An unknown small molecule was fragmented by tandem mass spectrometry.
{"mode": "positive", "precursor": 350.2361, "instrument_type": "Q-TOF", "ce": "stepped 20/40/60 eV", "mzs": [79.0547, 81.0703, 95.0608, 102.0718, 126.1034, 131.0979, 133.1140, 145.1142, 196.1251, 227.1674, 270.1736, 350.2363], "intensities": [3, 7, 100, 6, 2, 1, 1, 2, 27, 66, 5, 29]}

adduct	[M+H]+
neutral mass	349.2278
formula	C18H28FN5O
groups	tertiary amine; urea; pyrrolidine; pyrazole
smiles	CN(CC1CC(F)CN1Cc1ccnn1C)C(=O)NC1C=CCCC1
